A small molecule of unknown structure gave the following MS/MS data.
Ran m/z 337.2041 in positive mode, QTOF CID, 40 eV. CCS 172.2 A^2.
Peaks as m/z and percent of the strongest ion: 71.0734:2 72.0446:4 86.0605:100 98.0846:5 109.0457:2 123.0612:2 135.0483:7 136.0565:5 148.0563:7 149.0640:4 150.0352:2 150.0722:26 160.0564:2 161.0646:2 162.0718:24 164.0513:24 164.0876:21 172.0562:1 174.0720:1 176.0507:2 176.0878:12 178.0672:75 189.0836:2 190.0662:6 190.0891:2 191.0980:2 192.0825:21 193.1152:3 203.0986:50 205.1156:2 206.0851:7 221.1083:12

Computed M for [M+H]+: 337.2041 - 1.0073 = 336.1968
Of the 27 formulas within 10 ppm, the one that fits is C17H25FN4O2 (+2.0 ppm, RDBE 7).
How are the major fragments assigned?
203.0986 C12H12FN2+, loss of C5H14N2O2
178.0672 C10H9FNO+, loss of C7H17N3O
162.0718 C10H9FN+, loss of C7H17N3O2
150.0722 C9H9FN+, loss of C8H17N3O2
86.0605 C4H8NO+, loss of C13H18FN3O
Cleavage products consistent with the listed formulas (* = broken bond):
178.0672 *c1ccc(F)cc1C(=O)N(*)C(C)C
86.0605 *C(=O)N(*)C(C)C
All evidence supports C17H25FN4O2 with the connectivity CC(C)N(CC(N)=O)C(=O)c1cc(F)ccc1N1CCN(C)CC1.
